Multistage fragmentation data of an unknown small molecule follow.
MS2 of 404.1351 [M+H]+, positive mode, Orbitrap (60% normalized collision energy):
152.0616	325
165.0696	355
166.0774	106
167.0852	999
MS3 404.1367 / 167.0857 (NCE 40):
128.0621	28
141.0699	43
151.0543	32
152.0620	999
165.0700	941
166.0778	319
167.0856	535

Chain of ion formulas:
C21H18N5O4+, minus C8H7N5O4 gives C13H11+
Question: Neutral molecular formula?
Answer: C21H17N5O4
Question: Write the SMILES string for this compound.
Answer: O=C(O)Cn1cnc2c(NC(=O)OC(c3ccccc3)c3ccccc3)ncnc21
